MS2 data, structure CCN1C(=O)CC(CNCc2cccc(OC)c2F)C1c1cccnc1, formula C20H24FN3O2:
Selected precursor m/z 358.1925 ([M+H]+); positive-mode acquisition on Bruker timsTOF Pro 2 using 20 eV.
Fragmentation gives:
139.0556 500 C8H8FO+
146.0600 79 C9H8NO+
191.1180 70 C11H15N2O+
277.1350 77 C15H18FN2O2+
313.1346 215 C18H18FN2O2+
315.1496 77 C18H20FN2O2+
358.1930 999 C20H25FN3O2+
Collision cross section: 181.1
